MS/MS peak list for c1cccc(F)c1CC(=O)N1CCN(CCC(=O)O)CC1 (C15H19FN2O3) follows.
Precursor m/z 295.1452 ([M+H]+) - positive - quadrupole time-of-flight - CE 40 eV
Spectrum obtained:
252.1029 8
235.1236 6
206.0978 8
180.0818 5
159.1134 20
135.0604 3
116.0708 5
109.0453 100
99.0922 83
84.0684 3
83.0294 3
70.0654 7
CCS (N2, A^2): 167.7
